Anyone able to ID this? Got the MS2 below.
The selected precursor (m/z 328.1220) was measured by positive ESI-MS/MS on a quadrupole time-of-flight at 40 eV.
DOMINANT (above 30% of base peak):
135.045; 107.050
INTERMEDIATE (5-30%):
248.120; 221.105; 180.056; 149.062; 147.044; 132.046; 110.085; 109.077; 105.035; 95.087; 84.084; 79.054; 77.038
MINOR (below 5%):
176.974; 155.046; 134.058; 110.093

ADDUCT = [M+H]+
NEUTRAL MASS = 327.1140
FORMULA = C15H21NO5S
RDBE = 6
SMILES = O=C(O)c1ccc(CNS(=O)(=O)CCC2CCOCC2)cc1
